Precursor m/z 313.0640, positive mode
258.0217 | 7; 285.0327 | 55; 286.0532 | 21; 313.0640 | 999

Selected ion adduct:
[M+H]+
Best-fit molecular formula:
C16H12N2O3S
Name:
[4-(7-ethoxy-2-oxo-2H-chromen-3-yl)-1,3-thiazol-2-yl]acetonitrile
Annotated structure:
CCOc1ccc2cc(-c3csc(CC#N)n3)c(=O)oc2c1
Instrument:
Orbitrap ID-X
Energy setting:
NCE 20
